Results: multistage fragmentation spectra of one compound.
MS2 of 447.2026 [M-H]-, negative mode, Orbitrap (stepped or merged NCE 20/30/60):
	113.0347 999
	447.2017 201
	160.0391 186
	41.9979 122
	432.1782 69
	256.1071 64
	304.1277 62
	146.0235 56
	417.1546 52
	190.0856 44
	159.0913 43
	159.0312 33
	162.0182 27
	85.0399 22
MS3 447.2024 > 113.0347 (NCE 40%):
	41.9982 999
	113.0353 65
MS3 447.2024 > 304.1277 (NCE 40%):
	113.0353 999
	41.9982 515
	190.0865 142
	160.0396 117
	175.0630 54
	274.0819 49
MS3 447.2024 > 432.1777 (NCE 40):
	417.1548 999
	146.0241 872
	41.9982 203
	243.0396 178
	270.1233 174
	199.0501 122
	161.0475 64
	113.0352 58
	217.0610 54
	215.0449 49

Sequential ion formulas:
C25H27N4O4- -(C21H22N2O2)-> C4H5N2O2-
C25H27N4O4- -(CH3)-> C24H24N4O4-
- Which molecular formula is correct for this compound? C25H28N4O4
- Class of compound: Carboxylic acids and derivatives
- Structure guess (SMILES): COc1ccc(OC)c2c1cc(C(=O)NC(C)C(=O)NCCc1c[nH]c3ccccc13)n2C
